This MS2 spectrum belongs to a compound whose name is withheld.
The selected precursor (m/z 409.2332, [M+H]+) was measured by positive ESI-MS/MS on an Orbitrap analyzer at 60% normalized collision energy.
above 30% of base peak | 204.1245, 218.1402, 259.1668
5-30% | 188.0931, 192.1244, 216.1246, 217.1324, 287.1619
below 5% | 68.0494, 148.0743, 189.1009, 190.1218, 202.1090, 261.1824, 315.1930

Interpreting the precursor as [M+H]+ gives M = 409.2332 - 1.0073, i.e. 408.2259 Da.
35 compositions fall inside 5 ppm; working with C22H28N6O2 (-3.6 ppm; RDBE 12).
Here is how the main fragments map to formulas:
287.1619 C14H19N6O+, loss of C8H10O
259.1668 C13H19N6+, loss of C9H10O2
218.1402 C11H16N5+, loss of C11H13NO2
216.1246 C11H14N5+, loss of C11H15NO2
204.1245 C10H14N5+, loss of C12H15NO2
192.1244 C9H14N5+, loss of C13H15NO2
188.0931 C9H10N5+, loss of C13H19NO2
Rough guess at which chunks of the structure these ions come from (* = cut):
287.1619 *C(=O)N1CCN(c2cc(CCC)n3c(C)nnc3n2)CC1
259.1668 *N1CCN(c2cc(CCC)n3c(C)nnc3n2)CC1
192.1244 *N(*)c1cc(CCC)n2c(C)nnc2n1
188.0931 *N(*)c1cc(CCC)n2c(C)nnc2n1
Identified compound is 1-(4-{3-METHYL-5-PROPYL-[1,2,4]TRIAZOLO[4,3-A]PYRIMIDIN-7-YL}PIPERAZIN-1-YL)-2-PHENOXYPROPAN-1-ONE; C22H28N6O2; CCCc1cc(N2CCN(C(=O)C(C)Oc3ccccc3)CC2)nc2nnc(C)n12
